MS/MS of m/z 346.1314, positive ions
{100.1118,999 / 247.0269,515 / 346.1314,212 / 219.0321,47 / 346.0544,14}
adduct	[M+H]+
formula	C18H20ClN3O2
fragments	247.0269 C12H8ClN2O2+, 219.0321 C11H8ClN2O+, 100.1118 C6H14N+
smiles	O=C(Cn1nc(-c2ccc(Cl)cc2)ccc1=O)N1CCCCCC1
instrument	Orbitrap ID-X
collision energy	15% (normalized)
